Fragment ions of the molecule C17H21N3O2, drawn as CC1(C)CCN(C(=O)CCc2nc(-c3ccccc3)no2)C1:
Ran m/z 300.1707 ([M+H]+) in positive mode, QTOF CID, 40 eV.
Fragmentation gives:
peak_list <- data.frame(m_z = c(72.0449, 83.0859, 98.0974, 100.0402, 100.1130, 126.0926, 154.1238, 182.1185),
  h = c(102, 360, 112, 1000, 153, 175, 525, 629))
CCS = 176.1
